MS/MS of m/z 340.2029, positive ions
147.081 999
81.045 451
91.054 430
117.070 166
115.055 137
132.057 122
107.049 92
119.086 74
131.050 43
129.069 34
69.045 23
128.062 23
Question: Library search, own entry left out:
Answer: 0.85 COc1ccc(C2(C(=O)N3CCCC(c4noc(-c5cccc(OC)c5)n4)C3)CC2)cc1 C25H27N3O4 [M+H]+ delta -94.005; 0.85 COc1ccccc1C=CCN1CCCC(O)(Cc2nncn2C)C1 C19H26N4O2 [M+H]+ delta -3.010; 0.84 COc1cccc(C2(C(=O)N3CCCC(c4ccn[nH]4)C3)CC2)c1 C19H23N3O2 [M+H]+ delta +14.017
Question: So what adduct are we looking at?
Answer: [M+H]+
Question: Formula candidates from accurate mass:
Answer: C17H26FN3O3 (-0.6 ppm), C20H25N3O2 (+2.8 ppm), C13H22FN9O (+7.3 ppm); 29 CHNOPSFCl formulas within 10 ppm
Question: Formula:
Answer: C20H25N3O2
Question: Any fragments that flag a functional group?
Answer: 91.054 = benzyl/tropylium
Question: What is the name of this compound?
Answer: N-{[1-(cyclobutylmethyl)-1H-pyrazol-4-yl]methyl}-7-methoxy-2,3-dihydro-1H-indene-1-carboxamide
Question: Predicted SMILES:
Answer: COc1cccc2c1C(C(=O)NCc1cnn(CC3CCC3)c1)CC2
Question: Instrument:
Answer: Bruker timsTOF Pro 2
Question: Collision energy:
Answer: 60 eV
Question: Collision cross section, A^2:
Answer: 183.0
